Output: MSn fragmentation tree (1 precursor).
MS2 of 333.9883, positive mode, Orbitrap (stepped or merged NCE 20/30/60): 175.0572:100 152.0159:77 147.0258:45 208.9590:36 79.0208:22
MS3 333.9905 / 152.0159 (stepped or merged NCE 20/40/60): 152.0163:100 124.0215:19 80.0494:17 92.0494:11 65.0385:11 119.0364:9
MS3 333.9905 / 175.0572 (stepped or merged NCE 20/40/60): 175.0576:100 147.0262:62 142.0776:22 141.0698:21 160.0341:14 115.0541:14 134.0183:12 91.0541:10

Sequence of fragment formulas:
C15H13BrNOS+, minus C8H7Br gives C7H6NOS+
ADDUCT: [M+H]+
FORMULA: C15H12BrNOS
SMILES: O=C1CC(c2ccccc2Br)Sc2ccccc2N1
